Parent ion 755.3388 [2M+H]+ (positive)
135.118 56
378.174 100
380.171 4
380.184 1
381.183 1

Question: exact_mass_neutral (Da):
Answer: 377.1661
Question: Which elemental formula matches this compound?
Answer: C20H27NO4S
Question: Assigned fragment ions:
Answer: 378.174 C20H28NO4S+, 135.118 C10H15+
Question: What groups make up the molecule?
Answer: amide, sulfone, benzene ring
Question: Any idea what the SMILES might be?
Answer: C1C2CC3CC1CC(NC(=O)C(C)Oc1ccc(S(C)(=O)=O)cc1)(C2)C3
Question: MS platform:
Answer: Bruker timsTOF Pro 2
Question: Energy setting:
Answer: stepped 20/40/60 eV
Question: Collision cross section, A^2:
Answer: 267.5
